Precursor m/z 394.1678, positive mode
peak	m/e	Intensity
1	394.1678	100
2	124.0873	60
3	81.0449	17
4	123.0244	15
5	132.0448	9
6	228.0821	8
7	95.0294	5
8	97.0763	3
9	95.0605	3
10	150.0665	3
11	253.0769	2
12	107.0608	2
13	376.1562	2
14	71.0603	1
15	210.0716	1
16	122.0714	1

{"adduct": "[M+H]+", "neutral_mass": "393.1601", "candidate_formulas": "C21H20FN5O2 (+1.1 ppm), C19H25FN3O3P (-3.1 ppm), C14H25FN5O5P (+7.1 ppm), C19H19F4N5 (+7.3 ppm), C21H25F2NO2S (+7.9 ppm); 101 CHNOPSFCl formulas within 10 ppm", "formula": "C21H20FN5O2", "smiles": "O=C(Nc1cccc(CNC(=O)N2CCn3cncc3C2)c1)c1cccc(F)c1", "instrument": "Bruker timsTOF Pro 2", "collision_energy": "stepped 20/40/60 eV", "ccs": "188.9"}
